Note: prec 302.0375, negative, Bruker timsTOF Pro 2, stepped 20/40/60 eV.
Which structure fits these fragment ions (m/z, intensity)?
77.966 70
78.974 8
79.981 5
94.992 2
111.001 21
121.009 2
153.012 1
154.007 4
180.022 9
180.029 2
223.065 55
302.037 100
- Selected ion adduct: [M-H]-
- Empirical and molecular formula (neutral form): C11H14ClN3O3S
- What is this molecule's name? 4-(4-chlorobenzoyl)piperazine-1-sulfonamide
- Suggested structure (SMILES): NS(=O)(=O)N1CCN(C(=O)c2ccc(Cl)cc2)CC1
